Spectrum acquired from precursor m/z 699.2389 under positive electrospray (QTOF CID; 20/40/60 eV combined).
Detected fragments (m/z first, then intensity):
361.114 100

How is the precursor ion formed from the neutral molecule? [2M+Na]+
Identify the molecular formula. C17H17F3N2O2
